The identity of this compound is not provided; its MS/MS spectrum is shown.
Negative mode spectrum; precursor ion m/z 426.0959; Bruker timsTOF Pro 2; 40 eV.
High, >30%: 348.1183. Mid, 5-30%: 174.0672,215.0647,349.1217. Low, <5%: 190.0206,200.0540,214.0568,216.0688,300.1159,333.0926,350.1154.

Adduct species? [M-H]-
Neutral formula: C21H21N3O3S2
Any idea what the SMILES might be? CN(c1ccccc1C(=O)Nc1nc(-c2ccc3c(c2)CCC3)cs1)S(C)(=O)=O
What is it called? N-[4-(2,3-dihydro-1H-inden-5-yl)-1,3-thiazol-2-yl]-2-(N-methylmethanesulfonamido)benzamide
